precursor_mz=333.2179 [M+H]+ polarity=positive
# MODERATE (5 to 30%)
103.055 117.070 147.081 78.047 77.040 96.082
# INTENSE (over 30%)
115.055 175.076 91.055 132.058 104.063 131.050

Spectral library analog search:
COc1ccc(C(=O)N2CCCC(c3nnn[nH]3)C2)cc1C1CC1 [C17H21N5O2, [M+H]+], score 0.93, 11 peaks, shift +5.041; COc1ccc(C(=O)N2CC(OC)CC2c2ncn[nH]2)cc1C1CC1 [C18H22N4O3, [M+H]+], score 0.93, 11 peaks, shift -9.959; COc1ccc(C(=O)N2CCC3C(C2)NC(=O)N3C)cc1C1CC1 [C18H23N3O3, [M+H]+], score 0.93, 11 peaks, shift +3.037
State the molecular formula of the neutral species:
C19H28N2O3
What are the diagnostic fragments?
91.055 = benzyl/tropylium; 77.040 = phenyl
Molecular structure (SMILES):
COc1ccc(C(=O)N(C)CC2CC(OC)CN2C)cc1C1CC1
Which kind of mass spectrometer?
Bruker timsTOF Pro 2
Energy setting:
60 eV
CCS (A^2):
184.3
